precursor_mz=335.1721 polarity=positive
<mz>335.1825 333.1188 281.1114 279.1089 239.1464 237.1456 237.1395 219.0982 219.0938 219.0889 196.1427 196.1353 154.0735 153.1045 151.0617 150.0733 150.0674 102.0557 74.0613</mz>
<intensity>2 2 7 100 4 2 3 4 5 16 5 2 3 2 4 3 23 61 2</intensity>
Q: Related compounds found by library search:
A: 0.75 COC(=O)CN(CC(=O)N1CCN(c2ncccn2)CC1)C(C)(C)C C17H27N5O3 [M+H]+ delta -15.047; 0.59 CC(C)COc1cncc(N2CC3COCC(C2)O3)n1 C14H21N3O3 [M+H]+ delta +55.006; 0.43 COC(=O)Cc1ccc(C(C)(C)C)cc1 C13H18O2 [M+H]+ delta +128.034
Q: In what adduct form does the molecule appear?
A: [M+H]+
Q: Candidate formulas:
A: C17H18N8 (-1.9 ppm), C16H22N4O4 (+2.1 ppm), C15H27ClN2O4 (-3.3 ppm), C16H30O3S2 (+3.6 ppm); 33 CHNOPSFCl formulas within 10 ppm
Q: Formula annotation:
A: C16H22N4O4
Q: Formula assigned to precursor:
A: C16H23N4O4+
Q: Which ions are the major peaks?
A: 279.1089 C12H15N4O4+; 219.0889 C10H11N4O2+; 150.0674 C7H8N3O+; 102.0557 C4H8NO2+
Q: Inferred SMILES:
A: COC(=O)CN(CC(=O)Nc1ccc2[nH]c(=O)[nH]c2c1)C(C)(C)C
Q: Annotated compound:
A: methyl 2-[tert-butyl({[(2-oxo-2,3-dihydro-1H-1,3-benzodiazol-5-yl)carbamoyl]methyl})amino]acetate
Q: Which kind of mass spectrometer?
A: Bruker timsTOF Pro 2
Q: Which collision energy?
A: 20 eV
Q: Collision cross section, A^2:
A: 183.7
